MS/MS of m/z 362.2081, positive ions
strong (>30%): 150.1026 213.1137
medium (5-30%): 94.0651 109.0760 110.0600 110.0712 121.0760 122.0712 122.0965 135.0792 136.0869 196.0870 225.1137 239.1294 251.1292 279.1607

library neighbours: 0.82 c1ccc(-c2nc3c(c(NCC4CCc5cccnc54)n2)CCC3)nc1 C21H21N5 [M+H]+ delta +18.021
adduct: [M+H]+
candidate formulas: C20H23N7 (-1.9 ppm), C13H29F2N3O6 (-4.5 ppm), C13H28N7O3P (+4.7 ppm); 19 CHNOPSFCl formulas within 5 ppm
formula: C20H23N7
fragments: 225.1137 C13H13N4+; 213.1137 C12H13N4+; 196.0870 C12H10N3+; 150.1026 C8H12N3+; 109.0760 C6H9N2+
smiles: Cc1nc(C2CCCN(c3nc(-c4cccnc4)nc4c3CCC4)C2)n[nH]1
instrument: Orbitrap ID-X
collision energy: NCE 60
